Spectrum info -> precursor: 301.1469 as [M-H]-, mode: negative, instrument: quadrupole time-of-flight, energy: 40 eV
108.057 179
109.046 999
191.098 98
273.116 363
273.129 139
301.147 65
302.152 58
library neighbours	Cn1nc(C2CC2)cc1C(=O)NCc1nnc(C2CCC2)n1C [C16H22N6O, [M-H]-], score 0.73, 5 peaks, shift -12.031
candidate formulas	C16H19FN4O (-0.4 ppm), C13H20F2N4O2 (-4.2 ppm), C11H22N6O2S (+5.6 ppm), C10H24ClFN4O3 (+6.9 ppm), C8H20F2N6O4 (+9.2 ppm); 25 CHNOPSFCl formulas within 10 ppm
formula	C16H19FN4O
precursor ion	C16H18FN4O-
fragments	273.129 C15H16FN3O-, 273.116 C14H14FN4O-, 109.046 C7H6F-, 108.057 C5H6N3-
smiles	Cc1cc(F)ccc1C(=O)NCc1nnc(C2CCC2)n1C
name	N-[(5-cyclobutyl-4-methyl-4H-1,2,4-triazol-3-yl)methyl]-4-fluoro-2-methylbenzamide
